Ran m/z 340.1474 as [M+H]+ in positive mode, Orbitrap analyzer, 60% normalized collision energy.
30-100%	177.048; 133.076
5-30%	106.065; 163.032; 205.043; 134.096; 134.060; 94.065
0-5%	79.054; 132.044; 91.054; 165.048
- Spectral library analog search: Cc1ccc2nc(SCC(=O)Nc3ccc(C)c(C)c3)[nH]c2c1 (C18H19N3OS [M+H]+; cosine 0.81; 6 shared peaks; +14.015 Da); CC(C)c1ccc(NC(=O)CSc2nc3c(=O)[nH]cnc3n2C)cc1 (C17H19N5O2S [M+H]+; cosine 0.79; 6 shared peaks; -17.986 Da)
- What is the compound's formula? C19H21N3OS
- Formula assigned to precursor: C19H22N3OS+
- MS2 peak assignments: 205.043 C10H9N2OS+, 177.048 C9H9N2S+, 163.032 C8H7N2S+, 133.076 C8H9N2+, 106.065 C7H8N+
- Unsaturation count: 11
- Structural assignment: Cc1cccc2[nH]c(SCC(=O)N(c3ccccc3)C(C)C)nc12
